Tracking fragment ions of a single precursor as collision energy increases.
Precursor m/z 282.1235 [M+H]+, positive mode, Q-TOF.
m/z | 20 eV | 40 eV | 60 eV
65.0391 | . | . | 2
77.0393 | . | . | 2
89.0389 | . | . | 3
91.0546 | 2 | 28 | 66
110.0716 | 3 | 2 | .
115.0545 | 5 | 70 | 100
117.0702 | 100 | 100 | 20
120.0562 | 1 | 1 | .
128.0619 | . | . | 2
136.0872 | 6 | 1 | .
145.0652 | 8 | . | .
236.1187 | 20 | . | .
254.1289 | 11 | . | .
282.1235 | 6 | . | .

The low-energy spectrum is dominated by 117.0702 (C9H9+), the high-energy spectrum by 115.0545 (C9H7+).
{"formula": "C16H15N3O2", "smiles": "Cc1cc(Cc2noc(C3(c4ccccc4)CC3)n2)no1"}
